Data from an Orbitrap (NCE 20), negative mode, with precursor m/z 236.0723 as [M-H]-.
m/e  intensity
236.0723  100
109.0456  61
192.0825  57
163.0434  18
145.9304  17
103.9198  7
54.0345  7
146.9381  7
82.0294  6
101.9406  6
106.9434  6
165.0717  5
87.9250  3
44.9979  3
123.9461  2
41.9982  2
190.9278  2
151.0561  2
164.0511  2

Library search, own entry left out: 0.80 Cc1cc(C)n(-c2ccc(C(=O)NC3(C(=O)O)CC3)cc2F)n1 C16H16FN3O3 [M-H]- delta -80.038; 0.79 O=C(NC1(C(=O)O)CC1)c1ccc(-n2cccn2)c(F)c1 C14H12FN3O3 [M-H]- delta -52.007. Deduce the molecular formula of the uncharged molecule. C12H12FNO3. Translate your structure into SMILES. Cc1cc(F)cc(C(=O)NC2(C(=O)O)CC2)c1.
